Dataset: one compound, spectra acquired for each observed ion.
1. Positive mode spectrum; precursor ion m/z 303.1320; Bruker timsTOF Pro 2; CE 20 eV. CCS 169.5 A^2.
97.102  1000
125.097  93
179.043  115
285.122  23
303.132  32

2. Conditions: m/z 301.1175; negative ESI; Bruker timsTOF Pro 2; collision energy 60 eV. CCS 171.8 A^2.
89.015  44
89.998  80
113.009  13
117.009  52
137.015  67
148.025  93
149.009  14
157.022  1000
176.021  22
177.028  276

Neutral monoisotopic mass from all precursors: 302.1247 from 303.1320 as [M+H]+; 302.1248 from 301.1175 as [M-H]-.
Formula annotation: C14H17F3N2O2. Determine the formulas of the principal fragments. from the [M-H]- precursor, 177.028 C6H4F3N2O-; 157.022 C6H3F2N2O-; 148.025 C5H3F3N2-; 117.009 C6HN2O-; 89.998 C5NO-. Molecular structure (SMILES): CC1CCCC(C(=O)Nc2cc(C(F)(F)F)c[nH]c2=O)C1.
